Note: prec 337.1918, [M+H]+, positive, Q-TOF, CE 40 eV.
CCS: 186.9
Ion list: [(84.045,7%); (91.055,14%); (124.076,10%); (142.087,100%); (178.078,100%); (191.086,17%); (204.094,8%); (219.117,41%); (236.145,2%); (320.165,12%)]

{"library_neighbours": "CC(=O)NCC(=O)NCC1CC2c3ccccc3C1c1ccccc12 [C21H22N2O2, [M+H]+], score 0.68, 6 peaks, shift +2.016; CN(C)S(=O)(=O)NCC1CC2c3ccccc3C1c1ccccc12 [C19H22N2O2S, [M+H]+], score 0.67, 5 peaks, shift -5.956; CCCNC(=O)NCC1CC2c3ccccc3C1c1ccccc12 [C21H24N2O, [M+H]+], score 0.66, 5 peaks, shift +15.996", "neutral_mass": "336.1838", "candidate_formulas": "C16H27F3N2S (-0.5 ppm), C21H24N2O2 (+2.2 ppm), C11H25FN8OS (-3.2 ppm), C11H22F2N8O2 (+3.4 ppm); 32 CHNOPSFCl formulas within 10 ppm", "formula": "C21H24N2O2", "neutral_losses": "H3N (ammonia) to 320.165", "groups": "amide; alcohol; primary amine; benzene ring", "smiles": "NCC(O)CC(=O)NCC1CC2c3ccccc3C1c1ccccc12"}
